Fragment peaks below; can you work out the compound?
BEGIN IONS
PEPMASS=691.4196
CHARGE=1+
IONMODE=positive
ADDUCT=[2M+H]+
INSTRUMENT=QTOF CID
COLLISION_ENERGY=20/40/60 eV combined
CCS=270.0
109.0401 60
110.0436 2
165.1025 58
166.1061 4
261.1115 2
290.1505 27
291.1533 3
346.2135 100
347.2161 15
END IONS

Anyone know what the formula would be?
C19H27N3O3
Which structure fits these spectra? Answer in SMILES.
CCOc1ccc(OCC)c(NC(=O)c2cnn(C(C)(C)C)c2C)c1
